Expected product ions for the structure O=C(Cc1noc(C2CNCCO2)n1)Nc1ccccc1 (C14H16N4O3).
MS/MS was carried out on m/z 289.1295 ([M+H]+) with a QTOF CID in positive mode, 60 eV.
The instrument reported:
| m/z | rel. int. | ion |
|---|---|---|
| 77.0393 | 100 | C6H5+ |
| 86.0607 | 78 | C4H8NO+ |
| 92.0503 | 15 | C6H6N+ |
| 93.0452 | 7 | C5H5N2+ |
| 93.0576 | 9 | C6H7N+ |
| 94.0658 | 94 | C6H8N+ |
| 104.0504 | 32 | C7H6N+ |
| 106.0658 | 14 | C7H8N+ |
| 116.0500 | 7 | C8H6N+ |
| 131.0611 | 15 |  |
| 132.0449 | 21 | C8H6NO+ |
| 137.0715 | 23 | C7H9N2O+ |
CCS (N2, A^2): 169.3
